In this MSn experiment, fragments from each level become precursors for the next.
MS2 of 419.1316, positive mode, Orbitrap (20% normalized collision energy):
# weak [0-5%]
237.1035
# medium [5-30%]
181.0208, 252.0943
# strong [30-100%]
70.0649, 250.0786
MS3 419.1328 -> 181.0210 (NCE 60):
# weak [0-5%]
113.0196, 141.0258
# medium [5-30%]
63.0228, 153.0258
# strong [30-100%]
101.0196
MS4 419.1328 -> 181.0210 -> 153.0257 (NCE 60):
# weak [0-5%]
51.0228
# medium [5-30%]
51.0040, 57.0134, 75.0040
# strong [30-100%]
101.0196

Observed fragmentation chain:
C20H18F3N4O3+ -(C12H15FN2O2)-> C8H3F2N2O+ -(CO)-> C7H3F2N2+
ADDUCT	[M+H]+
FORMULA	C20H17F3N4O3
NAME	2-[3-(2,4-difluorophenyl)-1,2,4-oxadiazol-5-yl]-N-(3-fluoro-4-methoxyphenyl)pyrrolidine-1-carboxamide
SMILES	COc1ccc(NC(=O)N2CCCC2c2nc(-c3ccc(F)cc3F)no2)cc1F
